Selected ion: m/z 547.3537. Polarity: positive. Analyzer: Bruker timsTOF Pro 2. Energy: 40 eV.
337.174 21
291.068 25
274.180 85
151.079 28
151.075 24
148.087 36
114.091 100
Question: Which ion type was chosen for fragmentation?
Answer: [2M+H]+
Question: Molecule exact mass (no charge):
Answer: 273.1729
Question: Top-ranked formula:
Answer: C17H23NO2
Question: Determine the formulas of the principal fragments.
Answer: 274.180 C17H24NO2+; 151.075 C9H11O2+; 148.087 C10H12O+; 114.091 C6H12NO+
Question: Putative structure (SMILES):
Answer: CC1(C)CC1C(=O)NC1(c2ccccc2)CCOCC1
